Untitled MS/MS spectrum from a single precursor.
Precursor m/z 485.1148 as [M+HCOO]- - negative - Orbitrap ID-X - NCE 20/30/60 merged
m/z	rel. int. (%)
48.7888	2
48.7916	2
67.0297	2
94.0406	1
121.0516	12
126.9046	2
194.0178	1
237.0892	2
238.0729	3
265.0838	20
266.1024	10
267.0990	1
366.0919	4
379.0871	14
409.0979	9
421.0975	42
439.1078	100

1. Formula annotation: C21H18ClFN6O2
2. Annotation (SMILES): N(c1nccc(-c2ccn(C(CO)c3ccc(Cl)c(F)c3)c(=O)c2)n1)c1ccnn1C
3. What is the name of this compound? Ravoxertinib
